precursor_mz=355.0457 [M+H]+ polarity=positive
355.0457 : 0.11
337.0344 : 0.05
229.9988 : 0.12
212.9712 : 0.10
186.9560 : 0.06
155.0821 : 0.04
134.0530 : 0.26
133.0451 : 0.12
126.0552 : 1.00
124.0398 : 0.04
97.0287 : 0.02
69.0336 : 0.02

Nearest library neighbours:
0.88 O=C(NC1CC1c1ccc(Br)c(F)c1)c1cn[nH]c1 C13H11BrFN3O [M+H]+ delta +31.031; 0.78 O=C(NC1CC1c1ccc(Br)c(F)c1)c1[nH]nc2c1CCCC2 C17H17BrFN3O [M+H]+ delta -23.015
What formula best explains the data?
C15H16BrFN2O2
Translate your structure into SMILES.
CNC(=O)C1(C(=O)NC2CC2c2ccc(Br)c(F)c2)CC1
Instrument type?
Bruker timsTOF Pro 2
Which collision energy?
20/40/60 eV combined
CCS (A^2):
182.7
